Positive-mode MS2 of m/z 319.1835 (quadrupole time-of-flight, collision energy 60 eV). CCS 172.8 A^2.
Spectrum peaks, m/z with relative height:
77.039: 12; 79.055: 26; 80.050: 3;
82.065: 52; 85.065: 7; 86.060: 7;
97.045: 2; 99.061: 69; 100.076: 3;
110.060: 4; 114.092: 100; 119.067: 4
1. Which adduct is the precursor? [M+H]+
2. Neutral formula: C15H24F2N2O3
3. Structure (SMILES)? CNC(=O)C1(COC)CCCN1C(=O)C1CCC(F)(F)CC1
